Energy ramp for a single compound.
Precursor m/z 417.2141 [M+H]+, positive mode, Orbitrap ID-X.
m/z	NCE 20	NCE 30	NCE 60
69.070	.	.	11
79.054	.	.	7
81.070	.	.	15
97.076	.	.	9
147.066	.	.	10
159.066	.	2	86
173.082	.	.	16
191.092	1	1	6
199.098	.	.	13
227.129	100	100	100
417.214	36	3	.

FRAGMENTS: 227.129 C13H15N4+, 199.098 C11H11N4+, 173.082 C9H9N4+, 159.066 C8H7N4+, 147.066 C7H7N4+, 81.070 C6H9+, 69.070 C5H9+
FORMULA: C22H24N8O
SMILES: Cc1cc(C)n(-c2cc(OCC3CCN(c4ncnc5cnccc45)CC3)ncn2)n1
